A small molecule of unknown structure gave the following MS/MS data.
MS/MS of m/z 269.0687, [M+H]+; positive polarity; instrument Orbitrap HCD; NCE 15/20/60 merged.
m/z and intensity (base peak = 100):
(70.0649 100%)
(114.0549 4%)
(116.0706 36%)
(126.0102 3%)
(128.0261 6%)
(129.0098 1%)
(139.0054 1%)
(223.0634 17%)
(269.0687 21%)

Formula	C12H13ClN2O3
Smiles	O=C(O)C1CCCN1C(=O)Nc1cccc(Cl)c1
